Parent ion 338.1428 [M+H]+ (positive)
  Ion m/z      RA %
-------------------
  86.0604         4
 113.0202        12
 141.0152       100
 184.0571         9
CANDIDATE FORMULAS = C15H17F2N5O2 (+1.5 ppm), C12H21ClF5N3 (+3.3 ppm), C13H25ClN3O3P (+9.8 ppm); 50 CHNOPSFCl formulas within 10 ppm
FORMULA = C15H17F2N5O2
PRECURSOR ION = C15H18F2N5O2+
FRAGMENTS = 184.0571 C9H8F2NO+, 141.0152 C7H3F2O+, 113.0202 C6H3F2+, 86.0604 C4H8NO+
SMILES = O=C(CCCn1cncn1)NCCNC(=O)c1ccc(F)cc1F
INSTRUMENT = Bruker timsTOF Pro 2
COLLISION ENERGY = 60 eV
CCS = 172.3
